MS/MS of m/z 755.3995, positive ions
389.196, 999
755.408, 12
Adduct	[2M+Na]+
Formula	C21H26N4O2
Fragments	389.196 C21H26N4NaO2+
Instrument	Bruker timsTOF Pro 2
Collision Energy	stepped 20/40/60 eV
Ccs	274.0
